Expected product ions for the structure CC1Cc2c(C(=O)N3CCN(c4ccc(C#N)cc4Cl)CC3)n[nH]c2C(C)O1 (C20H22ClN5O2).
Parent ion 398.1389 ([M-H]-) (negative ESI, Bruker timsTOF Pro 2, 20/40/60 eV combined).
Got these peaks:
above 30% of base peak: 151.0062 [C7H4ClN2-]	398.1386 [C20H21ClN5O2-]
5-30%: 115.0295 [C7H3N2-]	133.0760 [C8H9N2-]	151.0865 [C8H11N2O-]	176.0821 [C9H10N3O-]	177.1019 [C10H13N2O-]	190.0968 [C10H12N3O-]	220.1109	354.1131 [C18H17ClN5O-]
below 5%: 107.0618 [C6H7N2-]	187.0755	220.0268
